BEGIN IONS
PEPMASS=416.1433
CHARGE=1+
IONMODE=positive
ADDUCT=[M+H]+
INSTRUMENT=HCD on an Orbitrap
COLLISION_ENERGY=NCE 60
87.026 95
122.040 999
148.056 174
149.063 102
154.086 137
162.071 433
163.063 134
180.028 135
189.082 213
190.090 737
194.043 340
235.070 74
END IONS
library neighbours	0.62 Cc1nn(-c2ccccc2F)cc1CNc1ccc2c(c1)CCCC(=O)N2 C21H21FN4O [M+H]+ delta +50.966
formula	C21H22FN3O3S
fragments	189.082 C11H10FN2+, 162.071 C10H9FN+, 122.040 C7H5FN+
smiles	COc1cc(NC(=O)CSC2=NC(C)(C)N=C2c2cccc(F)c2)ccc1OC
